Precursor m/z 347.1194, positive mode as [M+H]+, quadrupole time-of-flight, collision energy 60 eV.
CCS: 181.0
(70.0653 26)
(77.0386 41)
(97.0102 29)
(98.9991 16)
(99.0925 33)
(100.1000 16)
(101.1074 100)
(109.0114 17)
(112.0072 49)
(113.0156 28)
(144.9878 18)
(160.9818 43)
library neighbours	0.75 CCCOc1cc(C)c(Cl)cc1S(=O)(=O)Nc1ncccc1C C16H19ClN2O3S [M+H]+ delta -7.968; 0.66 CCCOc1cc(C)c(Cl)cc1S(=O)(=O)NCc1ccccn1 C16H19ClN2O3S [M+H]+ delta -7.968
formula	C15H23ClN2O3S
fragments	160.9818 C6H6ClOS+, 101.1074 C5H13N2+, 77.0386 C6H5+
smiles	CCCOc1cc(C)c(Cl)cc1S(=O)(=O)N1CCN(C)CC1
